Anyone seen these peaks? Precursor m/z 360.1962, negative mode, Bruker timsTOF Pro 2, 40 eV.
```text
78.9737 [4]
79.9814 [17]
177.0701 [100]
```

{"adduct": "[M-H]-", "formula": "C16H31N3O4S", "fragments": "177.0701 C6H13N2O2S-; 79.9814 H2NO2S-; 78.9737 HNO2S-", "groups": "sulfonamide, urea, piperidine", "smiles": "C1(OCCNC(=O)N2CCC(CS(N)(=O)=O)CC2)CCCCCC1"}
